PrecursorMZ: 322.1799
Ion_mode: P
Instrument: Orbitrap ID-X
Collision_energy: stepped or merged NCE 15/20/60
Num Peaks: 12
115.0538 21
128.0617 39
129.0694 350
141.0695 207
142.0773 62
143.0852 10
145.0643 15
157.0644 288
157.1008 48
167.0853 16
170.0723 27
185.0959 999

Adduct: [M+H]+
Formula: C21H23NO2
Smiles: CCOc1ccc2ccccc2c1CNCC(O)c1ccccc1
